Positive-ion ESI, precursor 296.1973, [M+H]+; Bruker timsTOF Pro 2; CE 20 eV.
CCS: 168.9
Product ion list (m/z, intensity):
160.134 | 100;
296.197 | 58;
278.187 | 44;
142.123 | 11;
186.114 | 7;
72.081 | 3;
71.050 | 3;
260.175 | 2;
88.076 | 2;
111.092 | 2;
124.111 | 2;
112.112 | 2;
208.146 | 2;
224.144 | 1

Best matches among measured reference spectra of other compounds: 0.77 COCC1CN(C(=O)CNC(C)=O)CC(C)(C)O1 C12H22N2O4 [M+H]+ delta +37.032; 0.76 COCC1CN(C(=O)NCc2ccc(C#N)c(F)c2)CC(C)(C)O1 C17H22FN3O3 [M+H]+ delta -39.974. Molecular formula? C15H25N3O3. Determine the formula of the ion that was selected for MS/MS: C15H26N3O3+. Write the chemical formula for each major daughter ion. 278.187 C15H24N3O2+, 186.114 C9H16NO3+, 160.134 C8H18NO2+, 142.123 C8H16NO+, 72.081 C4H10N+. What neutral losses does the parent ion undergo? H2O (water) to 278.187. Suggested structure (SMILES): C1(CC#N)(CNC(=O)N2CC(CCO)OC(C)(C)C2)CC1.
